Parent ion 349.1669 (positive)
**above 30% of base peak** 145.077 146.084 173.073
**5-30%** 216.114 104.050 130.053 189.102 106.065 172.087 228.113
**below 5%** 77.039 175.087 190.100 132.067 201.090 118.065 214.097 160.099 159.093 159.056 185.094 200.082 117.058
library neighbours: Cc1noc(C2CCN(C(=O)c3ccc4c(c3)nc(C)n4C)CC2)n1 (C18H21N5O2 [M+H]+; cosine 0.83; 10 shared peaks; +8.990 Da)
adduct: [M+H]+
candidate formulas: C20H20N4O2 (+2.9 ppm), C14H22F2N4O4 (-3.7 ppm), C9H26ClFN8OS (-7.6 ppm); 60 CHNOPSFCl formulas within 10 ppm
formula: C20H20N4O2
smiles: Cc1nc2cc(C(=O)NC3CCN(c4ccccc4)C3=O)ccc2n1C
instrument: Bruker timsTOF Pro 2
collision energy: 60 eV
ccs: 197.8
